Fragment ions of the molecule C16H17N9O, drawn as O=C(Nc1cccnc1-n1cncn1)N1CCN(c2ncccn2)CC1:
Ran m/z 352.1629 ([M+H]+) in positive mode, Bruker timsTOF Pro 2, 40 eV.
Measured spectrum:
**S (above 30% of base peak)** 188.0572	122.0717	149.0827	161.0462	148.0873	191.0932
**M (5-30%)** 165.1139	133.0535	134.0355
**W (below 5%)** 119.0245	133.0399	106.0407
